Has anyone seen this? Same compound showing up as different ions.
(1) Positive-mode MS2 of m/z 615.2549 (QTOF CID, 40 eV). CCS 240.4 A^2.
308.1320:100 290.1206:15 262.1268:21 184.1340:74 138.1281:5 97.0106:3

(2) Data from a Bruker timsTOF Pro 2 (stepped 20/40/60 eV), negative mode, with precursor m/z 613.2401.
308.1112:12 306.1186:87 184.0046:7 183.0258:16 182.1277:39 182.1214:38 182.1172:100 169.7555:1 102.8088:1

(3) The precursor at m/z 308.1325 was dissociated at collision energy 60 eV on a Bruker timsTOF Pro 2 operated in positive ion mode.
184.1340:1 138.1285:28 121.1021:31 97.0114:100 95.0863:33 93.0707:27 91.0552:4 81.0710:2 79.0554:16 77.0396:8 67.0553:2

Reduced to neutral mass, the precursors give 307.1238 from 615.2549 as [2M+H]+, 307.1237 from 613.2401 as [2M-H]-, 307.1252 from 308.1325 as [M+H]+.
FORMULA	C16H21NO3S
FRAGMENTS	from the [2M-H]- precursor, 182.1172 C10H16NO2-
SMILES	O=C(O)C1CCC2CCCCC2N1C(=O)Cc1ccsc1
NAME	1-[2-(thiophen-3-yl)acetyl]-decahydroquinoline-2-carboxylic acid
